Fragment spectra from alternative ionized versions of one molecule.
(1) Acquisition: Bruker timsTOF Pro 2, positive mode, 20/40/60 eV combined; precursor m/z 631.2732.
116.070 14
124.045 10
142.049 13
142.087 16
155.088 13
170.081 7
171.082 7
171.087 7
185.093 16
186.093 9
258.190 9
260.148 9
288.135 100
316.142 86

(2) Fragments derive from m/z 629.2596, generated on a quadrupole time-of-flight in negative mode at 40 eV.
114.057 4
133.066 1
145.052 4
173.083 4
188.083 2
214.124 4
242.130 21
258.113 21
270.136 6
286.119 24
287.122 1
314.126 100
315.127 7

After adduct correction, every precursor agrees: 315.1330 from 631.2732 as [2M+H]+; 315.1334 from 629.2596 as [2M-H]-.
- Formula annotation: C15H17N5O3
- Label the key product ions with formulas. from the [2M-H]- precursor, 314.126 C15H16N5O3-, 270.136 C14H16N5O-, 173.083 C9H9N4-, 145.052 C7H5N4-, 114.057 C5H8NO2-
- What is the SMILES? c1ccccc1-c1nnn(C(C)C(=O)N2CCC(C(=O)O)C2)n1
